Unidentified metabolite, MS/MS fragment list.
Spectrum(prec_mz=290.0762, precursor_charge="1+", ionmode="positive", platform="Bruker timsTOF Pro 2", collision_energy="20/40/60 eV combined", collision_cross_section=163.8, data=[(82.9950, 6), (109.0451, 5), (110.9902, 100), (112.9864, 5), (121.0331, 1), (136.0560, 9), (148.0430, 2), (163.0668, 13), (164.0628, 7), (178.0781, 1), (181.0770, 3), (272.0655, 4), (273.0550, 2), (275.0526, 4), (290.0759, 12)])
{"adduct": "[M+H]+", "neutral_losses": "CH3 (a methyl radical) to 275.0526; H2O (water) to 272.0655", "diagnostic_ions": "109.0451 = fluorobenzyl", "formula": "C14H12FN3OS", "groups": "aniline nitrogen, benzene ring, thiophene, aryl fluoride", "smiles": "Cc1cc(F)ccc1NCc1noc(-c2cccs2)n1"}
